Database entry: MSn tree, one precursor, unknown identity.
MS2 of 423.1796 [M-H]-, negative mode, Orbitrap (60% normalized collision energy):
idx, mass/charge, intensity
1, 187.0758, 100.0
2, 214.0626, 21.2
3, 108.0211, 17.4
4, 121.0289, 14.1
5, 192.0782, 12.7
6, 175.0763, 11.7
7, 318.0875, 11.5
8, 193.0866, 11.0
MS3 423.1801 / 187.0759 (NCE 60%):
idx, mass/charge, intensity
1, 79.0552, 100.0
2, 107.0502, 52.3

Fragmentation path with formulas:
C25H27O6-, minus C13H16O4 gives C12H11O2-
Formula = C25H28O6
Class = Phenylpropanoids and polyketides > Stilbenes
Smiles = COc1c(CC(=O)c2cc3c(cc2O)OC(C)(C)C(O)C3)ccc2c1C=CC(C)(C)O2
Name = Dihydromunduletone
